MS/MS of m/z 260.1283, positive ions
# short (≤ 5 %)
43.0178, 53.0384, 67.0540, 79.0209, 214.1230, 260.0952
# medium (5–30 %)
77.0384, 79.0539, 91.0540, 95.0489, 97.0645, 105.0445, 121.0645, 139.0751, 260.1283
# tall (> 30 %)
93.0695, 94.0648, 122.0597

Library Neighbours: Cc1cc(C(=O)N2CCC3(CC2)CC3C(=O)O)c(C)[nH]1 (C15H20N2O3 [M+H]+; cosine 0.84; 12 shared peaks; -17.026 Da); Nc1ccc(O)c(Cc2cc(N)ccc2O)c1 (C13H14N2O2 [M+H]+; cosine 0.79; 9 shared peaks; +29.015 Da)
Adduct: [M+H]+
Formula: C15H17NO3
Diagnostic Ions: 91.0540 = benzyl/tropylium, 77.0384 = phenyl
Class: Organic acids and derivatives > Carboxylic acids and derivatives > Amino acids, peptides, and analogues
Smiles: CC=CC=CC(CC(=O)O)Nc1ccc(C=O)cc1
Instrument: Orbitrap ID-X
Collision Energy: stepped or merged NCE 20/30/60
